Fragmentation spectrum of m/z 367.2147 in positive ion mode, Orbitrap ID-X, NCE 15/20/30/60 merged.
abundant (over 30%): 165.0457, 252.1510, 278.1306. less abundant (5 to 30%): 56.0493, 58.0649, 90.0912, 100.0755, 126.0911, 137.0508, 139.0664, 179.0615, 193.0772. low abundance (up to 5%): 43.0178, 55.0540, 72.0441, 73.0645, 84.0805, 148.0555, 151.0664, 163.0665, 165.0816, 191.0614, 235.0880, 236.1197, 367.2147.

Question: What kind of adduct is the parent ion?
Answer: [M+H]+
Question: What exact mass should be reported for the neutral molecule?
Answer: 366.2067
Question: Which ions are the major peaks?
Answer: 278.1306 C14H17FN3O2+; 252.1510 C13H19FN3O+; 193.0772 C10H10FN2O+; 165.0457 C8H6FN2O+; 100.0755 C5H10NO+; 90.0912 C4H12NO+; 58.0649 C3H8N+; 56.0493 C3H6N+
Question: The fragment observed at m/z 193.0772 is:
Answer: C10H10FN2O+
Question: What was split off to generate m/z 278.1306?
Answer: C4H11NO
Question: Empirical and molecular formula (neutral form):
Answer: C18H27FN4O3
Question: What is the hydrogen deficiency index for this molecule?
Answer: 7
Question: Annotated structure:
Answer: CC(=O)N1CCCN(c2ccc(F)cc2NC(=O)NC(C)(C)CO)CC1
